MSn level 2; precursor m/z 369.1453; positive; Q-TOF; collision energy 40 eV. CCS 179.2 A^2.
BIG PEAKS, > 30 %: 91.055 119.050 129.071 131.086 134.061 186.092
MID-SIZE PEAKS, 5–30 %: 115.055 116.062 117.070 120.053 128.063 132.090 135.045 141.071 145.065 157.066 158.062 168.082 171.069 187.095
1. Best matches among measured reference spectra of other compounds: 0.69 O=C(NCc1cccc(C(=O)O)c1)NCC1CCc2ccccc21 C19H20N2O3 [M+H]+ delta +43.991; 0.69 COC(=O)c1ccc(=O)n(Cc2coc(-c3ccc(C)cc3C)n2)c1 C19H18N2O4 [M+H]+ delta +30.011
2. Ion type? [M+H]+
3. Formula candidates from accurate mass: C20H20N2O5 (+2.2 ppm), C23H22F2S (-8.2 ppm), C8H24ClF2N8O2P (-9.8 ppm); 99 CHNOPSFCl formulas within 10 ppm
4. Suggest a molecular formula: C20H20N2O5
5. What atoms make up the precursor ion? C20H21N2O5+
6. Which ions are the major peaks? 186.092 C12H12NO+, 168.082 C12H10N+, 158.062 C10H8NO+, 157.066 C11H9O+, 135.045 C8H7O2+, 134.061 C8H8NO+, 119.050 C8H7O+, 91.055 C7H7+
7. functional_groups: carboxylic acid; amide; benzene ring
8. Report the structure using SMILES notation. NC(=O)c1ccccc1OCc1cccc(C(=O)N(CC(=O)O)C2CC2)c1
